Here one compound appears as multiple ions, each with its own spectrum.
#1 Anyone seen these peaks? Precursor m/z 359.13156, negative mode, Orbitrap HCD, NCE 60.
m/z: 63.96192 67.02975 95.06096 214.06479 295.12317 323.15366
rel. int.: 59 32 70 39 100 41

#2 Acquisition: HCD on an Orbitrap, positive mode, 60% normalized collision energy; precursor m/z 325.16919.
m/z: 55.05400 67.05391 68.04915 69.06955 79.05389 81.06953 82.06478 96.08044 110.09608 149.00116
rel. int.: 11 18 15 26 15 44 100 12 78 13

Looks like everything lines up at 324.1622 from 359.13156 as [M+Cl]-; 324.1619 from 325.16919 as [M+H]+ neutral.
Give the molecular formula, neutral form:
C15H24N4O2S
Key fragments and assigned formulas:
from the [M+H]+ precursor, 110.09608 C7H12N+; 82.06478 C5H8N+; 81.06953 C6H9+; 69.06955 C5H9+; 67.05391 C5H7+
Assigned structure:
O=S(=O)(NC1CCNC12CCC2)c1ccnn1CC1CCC1
